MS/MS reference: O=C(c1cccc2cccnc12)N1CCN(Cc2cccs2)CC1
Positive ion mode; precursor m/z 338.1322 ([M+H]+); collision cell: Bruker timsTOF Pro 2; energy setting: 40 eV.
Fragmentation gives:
97.0114 <1000>;
128.0506 <190>;
156.0454 <937>
Ion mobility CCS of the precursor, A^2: 178.8
